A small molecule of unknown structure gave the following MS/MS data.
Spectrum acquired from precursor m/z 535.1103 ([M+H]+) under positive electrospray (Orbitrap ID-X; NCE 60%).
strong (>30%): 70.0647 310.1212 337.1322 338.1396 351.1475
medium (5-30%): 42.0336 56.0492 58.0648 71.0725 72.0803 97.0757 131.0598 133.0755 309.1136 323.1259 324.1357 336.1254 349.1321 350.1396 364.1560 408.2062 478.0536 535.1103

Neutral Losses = I (an iodine radical) to 408.2062
Formula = C25H23IN6
Groups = tertiary amine; aniline nitrogen; benzene ring; piperazine; imidazole
Smiles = CN1CCN(c2ccc3nc(-c4ccc5nc(-c6ccccc6I)[nH]c5c4)[nH]c3c2)CC1
Name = ortho-iodoHoechst 33258
